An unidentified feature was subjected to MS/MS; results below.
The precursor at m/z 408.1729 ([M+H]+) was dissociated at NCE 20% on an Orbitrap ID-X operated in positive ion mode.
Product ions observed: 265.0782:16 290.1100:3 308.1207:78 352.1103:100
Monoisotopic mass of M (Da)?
407.1657
Which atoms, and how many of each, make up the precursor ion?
C20H24F2N3O4+
Interpreted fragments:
352.1103 C16H16F2N3O4+; 308.1207 C15H16F2N3O2+; 290.1100 C15H14F2N3O+; 265.0782 C13H11F2N2O2+
Formula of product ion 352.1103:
C16H16F2N3O4+
Which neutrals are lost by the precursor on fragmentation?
C4H8 (butene) to 352.1103, C5H8O2 (C5H8O2 (Boc group as isobutene + CO2)) to 308.1207
Molecular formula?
C20H23F2N3O4
Rings/DBs:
10
Which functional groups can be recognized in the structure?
amide; methoxy; carbamate; benzene ring; pyridine; piperazine; aryl fluoride
Assigned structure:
COc1cc(C(=O)N2CCN(C(=O)OC(C)(C)C)CC2)nc2c(F)cc(F)cc12
